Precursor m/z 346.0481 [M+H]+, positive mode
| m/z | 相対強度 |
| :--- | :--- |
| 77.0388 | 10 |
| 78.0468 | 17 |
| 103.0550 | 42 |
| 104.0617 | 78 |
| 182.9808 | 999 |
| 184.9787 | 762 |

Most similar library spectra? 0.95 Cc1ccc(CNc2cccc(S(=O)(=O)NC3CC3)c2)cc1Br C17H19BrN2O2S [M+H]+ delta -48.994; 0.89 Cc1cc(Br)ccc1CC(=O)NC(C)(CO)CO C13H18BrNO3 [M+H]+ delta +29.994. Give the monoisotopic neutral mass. 345.0398. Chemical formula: C14H20BrNO2S. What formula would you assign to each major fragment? 182.9808 C8H8Br+, 104.0617 C8H8+, 103.0550 C8H7+. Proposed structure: Cc1cc(CNCC2(CS(C)(=O)=O)CC2)ccc1Br. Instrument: Bruker timsTOF Pro 2. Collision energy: 40 eV. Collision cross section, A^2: 173.1.
